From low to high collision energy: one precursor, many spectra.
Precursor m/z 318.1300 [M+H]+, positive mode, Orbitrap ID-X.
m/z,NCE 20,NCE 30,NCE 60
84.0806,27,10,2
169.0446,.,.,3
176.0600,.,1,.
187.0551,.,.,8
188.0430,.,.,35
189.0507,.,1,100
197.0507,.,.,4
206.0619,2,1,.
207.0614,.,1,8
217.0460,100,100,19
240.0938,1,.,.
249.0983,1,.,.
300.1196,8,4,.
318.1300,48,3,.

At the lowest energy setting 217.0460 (C13H7F2O+) is the base peak; at the highest, 189.0507 (C12H7F2+) is.
Provide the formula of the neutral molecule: C18H17F2NO2. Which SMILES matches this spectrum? C(=O)(c1cccc(-c2c(F)cccc2F)c1)N1CCCC(O)C1.
